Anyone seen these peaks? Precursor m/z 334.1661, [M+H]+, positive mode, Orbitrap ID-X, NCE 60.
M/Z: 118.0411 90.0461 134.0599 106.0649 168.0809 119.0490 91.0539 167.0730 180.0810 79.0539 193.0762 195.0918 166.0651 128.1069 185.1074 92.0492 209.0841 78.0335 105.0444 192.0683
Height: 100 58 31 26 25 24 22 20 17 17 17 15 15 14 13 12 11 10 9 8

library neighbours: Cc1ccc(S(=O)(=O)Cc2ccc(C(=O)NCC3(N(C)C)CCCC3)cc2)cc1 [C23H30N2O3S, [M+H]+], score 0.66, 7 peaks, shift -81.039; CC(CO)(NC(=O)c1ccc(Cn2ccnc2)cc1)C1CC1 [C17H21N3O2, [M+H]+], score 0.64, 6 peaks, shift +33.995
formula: C19H19N5O
fragments: 168.0809 C12H10N+, 167.0730 C12H9N+, 134.0599 C8H8NO+, 119.0490 C8H7O+, 106.0649 C7H8N+, 91.0539 C7H7+, 90.0461 C7H6+, 79.0539 C6H7+
diagnostic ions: 91.0539 = benzyl/tropylium
rdbe: 13
groups: amide; benzene ring; pyridine; pyrazole
smiles: Cc1cc(C)n(Cc2cccc(C(=O)NN=Cc3cccnc3)c2)n1
